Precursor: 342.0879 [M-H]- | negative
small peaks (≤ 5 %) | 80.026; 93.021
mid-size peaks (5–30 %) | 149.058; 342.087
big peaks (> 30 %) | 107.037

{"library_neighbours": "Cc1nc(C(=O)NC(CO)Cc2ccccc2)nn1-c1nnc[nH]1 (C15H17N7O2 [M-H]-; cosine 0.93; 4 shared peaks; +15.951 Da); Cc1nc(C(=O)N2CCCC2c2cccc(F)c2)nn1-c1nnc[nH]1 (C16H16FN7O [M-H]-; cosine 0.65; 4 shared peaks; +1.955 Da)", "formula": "C15H14ClN7O", "fragments": "149.058 C5H5N6-, 107.037 C4H3N4-", "groups": "amide; benzene ring; aryl chloride", "smiles": "Cc1nc(C(=O)NC2CCc3c(Cl)cccc32)nn1-c1nnc[nH]1", "instrument": "Bruker timsTOF Pro 2", "collision_energy": "40 eV", "ccs": "190.3"}
